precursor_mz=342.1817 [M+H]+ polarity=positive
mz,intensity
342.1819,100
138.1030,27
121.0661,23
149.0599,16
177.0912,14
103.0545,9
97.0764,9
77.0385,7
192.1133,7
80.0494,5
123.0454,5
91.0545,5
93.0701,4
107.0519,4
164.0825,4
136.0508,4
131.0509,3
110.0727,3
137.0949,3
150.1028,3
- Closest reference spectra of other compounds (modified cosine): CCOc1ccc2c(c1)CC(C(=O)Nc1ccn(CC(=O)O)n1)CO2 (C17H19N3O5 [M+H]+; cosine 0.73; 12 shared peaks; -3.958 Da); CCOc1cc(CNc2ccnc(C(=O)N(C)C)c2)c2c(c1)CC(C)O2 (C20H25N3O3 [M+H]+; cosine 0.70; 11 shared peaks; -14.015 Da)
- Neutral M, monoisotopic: 341.1739
- Candidate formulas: C10H25FN7O3P (+1.1 ppm), C19H23N3O3 (+1.4 ppm), C11H28ClN7OS (-6.0 ppm), C19H26ClF2N (+6.6 ppm), C15H29ClFNO4 (-7.3 ppm); 43 CHNOPSFCl formulas within 10 ppm
- So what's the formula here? C19H23N3O3
- Best-matching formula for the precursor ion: C19H24N3O3+
- Structurally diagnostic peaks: 91.0545 = benzyl/tropylium, 77.0385 = phenyl
- Deduced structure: C(C)Oc1ccc2c(c1)CC(C(=O)Nc1cn(C)nc1C1CC1)CO2
- Instrument: Bruker timsTOF Pro 2
- CE: 20/40/60 eV combined
- Collision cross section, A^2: 185.9
